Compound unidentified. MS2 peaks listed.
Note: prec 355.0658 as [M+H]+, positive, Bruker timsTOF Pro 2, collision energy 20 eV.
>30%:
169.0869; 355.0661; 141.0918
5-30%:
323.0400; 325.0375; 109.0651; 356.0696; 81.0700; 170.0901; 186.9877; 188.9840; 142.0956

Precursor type [M+H]+; M(neutral) = 355.0658 - 1.0073 = 354.0585 Da.
Elemental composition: C15H19BrN2O3, +1.7 ppm, RDBE 7.
Reading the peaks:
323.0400 C14H16BrN2O2+, loss of methanol (CH4O)
169.0869 C9H13O3+, loss of C6H7BrN2
141.0918 C8H13O2+, loss of C7H7BrN2O
109.0651 C7H9O+, loss of C8H11BrN2O2
81.0700 C6H9+, loss of C9H11BrN2O3
So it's COC(=O)C1CCCC(C(=O)Nc2ccc(Br)c(C)n2)C1, which fits C15H19BrN2O3.
